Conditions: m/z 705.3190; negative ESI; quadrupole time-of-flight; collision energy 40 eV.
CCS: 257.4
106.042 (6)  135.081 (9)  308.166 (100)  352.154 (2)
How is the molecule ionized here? [2M-H]-. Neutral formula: C21H23NO4. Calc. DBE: 11. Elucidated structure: CCOc1ccc(CC(=O)N2CCC(C(=O)O)(c3ccccc3)C2)cc1. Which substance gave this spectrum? 1-[2-(4-ethoxyphenyl)acetyl]-3-phenylpyrrolidine-3-carboxylic acid.
